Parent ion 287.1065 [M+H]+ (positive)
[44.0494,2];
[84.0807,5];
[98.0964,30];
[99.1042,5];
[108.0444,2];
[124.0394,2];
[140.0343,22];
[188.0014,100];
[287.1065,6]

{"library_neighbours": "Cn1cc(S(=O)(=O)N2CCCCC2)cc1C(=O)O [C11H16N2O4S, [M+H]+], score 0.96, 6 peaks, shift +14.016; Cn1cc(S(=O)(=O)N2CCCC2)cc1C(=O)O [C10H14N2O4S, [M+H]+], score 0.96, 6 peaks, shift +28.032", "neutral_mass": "286.0987", "formula": "C12H18N2O4S", "fragments": "188.0014 C6H6NO4S+; 99.1042 C6H13N+; 98.0964 C6H12N+; 84.0807 C5H10N+", "smiles": "CC1CCCN(S(=O)(=O)c2cc(C(=O)O)n(C)c2)C1", "name": "1-METHYL-4-[(3-METHYLPIPERIDIN-1-YL)SULFONYL]-1H-PYRROLE-2-CARBOXYLIC ACID", "instrument": "Orbitrap ID-X", "collision_energy": "NCE 30"}
